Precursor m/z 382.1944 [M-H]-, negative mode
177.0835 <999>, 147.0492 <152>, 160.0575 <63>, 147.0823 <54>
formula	C22H26FN3O2
smiles	C(C)(CO)(CNC(=O)NCCc1c[nH]c2ccc(F)cc12)Cc1ccccc1
instrument	Bruker timsTOF Pro 2
collision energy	40 eV
ccs	189.1
